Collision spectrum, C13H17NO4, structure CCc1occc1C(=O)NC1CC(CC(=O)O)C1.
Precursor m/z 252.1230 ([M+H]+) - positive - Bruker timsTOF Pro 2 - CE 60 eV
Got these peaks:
65.0390 0.058 [C5H5+]
67.0555 0.162 [C5H7+]
71.0502 0.108 [C4H7O+]
77.0395 0.020 [C6H5+]
80.0267 0.808 [C5H4O+]
94.0422 0.024 [C6H6O+]
95.0500 0.178 [C6H7O+]
107.0727 0.022 [C7H9N+]
108.0213 1.000 [C6H4O2+]
123.0446 0.984 [C7H7O2+]
Collision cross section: 157.3
